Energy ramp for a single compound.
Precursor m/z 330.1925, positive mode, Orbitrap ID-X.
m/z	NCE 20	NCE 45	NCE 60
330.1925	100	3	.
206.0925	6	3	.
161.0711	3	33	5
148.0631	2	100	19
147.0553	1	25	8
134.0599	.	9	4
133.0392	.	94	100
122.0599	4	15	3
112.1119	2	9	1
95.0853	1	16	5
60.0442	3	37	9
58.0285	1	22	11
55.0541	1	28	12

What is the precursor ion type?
[M+H]+
Formula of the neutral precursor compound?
C17H23N5O2
Please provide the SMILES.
COc1ccc(-c2cn(CC(=O)NC3CCCCCC3)nn2)cn1
